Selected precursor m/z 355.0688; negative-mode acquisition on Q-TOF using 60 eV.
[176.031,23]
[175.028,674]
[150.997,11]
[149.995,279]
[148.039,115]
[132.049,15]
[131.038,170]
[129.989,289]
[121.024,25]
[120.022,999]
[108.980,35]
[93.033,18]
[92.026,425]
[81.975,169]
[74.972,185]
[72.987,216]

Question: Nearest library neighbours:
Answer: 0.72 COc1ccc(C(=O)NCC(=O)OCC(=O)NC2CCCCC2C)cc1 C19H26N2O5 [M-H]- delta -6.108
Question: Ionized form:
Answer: [M-H]-
Question: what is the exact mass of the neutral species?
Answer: 356.0755
Question: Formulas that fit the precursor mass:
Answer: C14H14F2N4O3S (+1.7 ppm), C12H11F3N8S (-5.3 ppm), C16H15ClF2N2O3 (+6.0 ppm), C11H18FN2O8P (-6.8 ppm), C8H15Cl2FN10O (-8.6 ppm); 137 CHNOPSFCl formulas within 10 ppm
Question: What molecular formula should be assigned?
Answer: C14H14F2N4O3S
Question: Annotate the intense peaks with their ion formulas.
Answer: 148.039 C8H6NO2-
Question: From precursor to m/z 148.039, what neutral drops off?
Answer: C6H7F2N3OS
Question: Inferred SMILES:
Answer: CCOc1ccc(C(=O)NCC(=O)Nc2nnc(C(F)F)s2)cc1
Question: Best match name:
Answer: N-[5-(difluoromethyl)-1,3,4-thiadiazol-2-yl]-2-[(4-ethoxyphenyl)formamido]acetamide
